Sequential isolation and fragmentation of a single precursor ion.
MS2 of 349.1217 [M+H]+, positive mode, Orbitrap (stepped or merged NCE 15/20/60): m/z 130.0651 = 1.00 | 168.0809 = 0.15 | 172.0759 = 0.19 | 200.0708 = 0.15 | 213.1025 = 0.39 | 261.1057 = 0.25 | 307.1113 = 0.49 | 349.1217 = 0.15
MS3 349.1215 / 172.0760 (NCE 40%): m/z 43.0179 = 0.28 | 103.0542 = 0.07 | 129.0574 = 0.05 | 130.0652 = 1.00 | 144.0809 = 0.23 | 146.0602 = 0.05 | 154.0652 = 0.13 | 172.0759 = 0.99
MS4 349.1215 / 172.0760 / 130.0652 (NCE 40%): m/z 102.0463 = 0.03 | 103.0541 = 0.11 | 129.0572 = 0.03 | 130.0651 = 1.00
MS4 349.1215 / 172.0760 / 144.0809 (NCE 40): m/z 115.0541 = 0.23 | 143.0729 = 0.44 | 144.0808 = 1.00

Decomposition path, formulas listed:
C17H21N2O4S+, minus C6H11NO3S gives C11H10NO+, minus C2H2O gives C9H8N+
C17H21N2O4S+, minus C6H11NO3S gives C11H10NO+, minus CO gives C10H10N+
{"formula": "C17H20N2O4S", "smiles": "CSCCC(NC(=O)Cn1cc(C(C)=O)c2ccccc21)C(=O)O", "name": "EiM08-11071"}
